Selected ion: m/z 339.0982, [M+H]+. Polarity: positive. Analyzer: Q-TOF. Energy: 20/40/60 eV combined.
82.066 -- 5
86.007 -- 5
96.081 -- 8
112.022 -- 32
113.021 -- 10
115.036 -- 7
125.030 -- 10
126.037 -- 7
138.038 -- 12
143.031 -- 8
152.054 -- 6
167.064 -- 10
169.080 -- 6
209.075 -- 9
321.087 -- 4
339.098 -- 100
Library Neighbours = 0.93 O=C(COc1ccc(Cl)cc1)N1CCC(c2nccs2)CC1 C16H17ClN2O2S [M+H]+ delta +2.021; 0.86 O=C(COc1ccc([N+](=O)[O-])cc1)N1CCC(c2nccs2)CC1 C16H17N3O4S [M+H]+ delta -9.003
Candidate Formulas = C9H16F2N8S2 (+0.5 ppm), C16H16F2N2O2S (+2.6 ppm), C9H13F3N8OS (+7.1 ppm), C18H15ClN4O (-7.4 ppm), C10H17Cl2FN8 (-8.3 ppm); 98 CHNOPSFCl formulas within 10 ppm
Formula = C16H16F2N2O2S
Fragments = 125.030 C6H7NS+, 113.021 C6H3F2+, 96.081 C6H10N+
Groups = amide; benzene ring; piperidine; thiazole; aryl fluoride
Smiles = O=C(COc1cc(F)cc(F)c1)N1CCC(c2nccs2)CC1
